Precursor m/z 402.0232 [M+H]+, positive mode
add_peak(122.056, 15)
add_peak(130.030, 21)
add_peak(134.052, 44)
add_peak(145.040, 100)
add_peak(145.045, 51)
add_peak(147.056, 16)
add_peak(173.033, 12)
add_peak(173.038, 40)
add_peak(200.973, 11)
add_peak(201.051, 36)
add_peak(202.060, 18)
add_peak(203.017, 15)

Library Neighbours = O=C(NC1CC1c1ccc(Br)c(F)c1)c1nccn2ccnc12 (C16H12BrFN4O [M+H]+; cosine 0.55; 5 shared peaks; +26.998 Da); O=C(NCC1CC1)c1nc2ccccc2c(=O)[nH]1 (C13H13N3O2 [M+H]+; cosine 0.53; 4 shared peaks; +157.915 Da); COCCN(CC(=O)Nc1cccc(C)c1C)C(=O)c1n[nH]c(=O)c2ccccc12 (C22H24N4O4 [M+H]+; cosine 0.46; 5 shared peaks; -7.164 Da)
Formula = C18H13BrFN3O2
Precursor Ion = C18H14BrFN3O2+
Smiles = O=C(NC1CC1c1ccc(Br)c(F)c1)c1n[nH]c(=O)c2ccccc12
Instrument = Bruker timsTOF Pro 2
Collision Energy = 40 eV
Ccs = 186.4
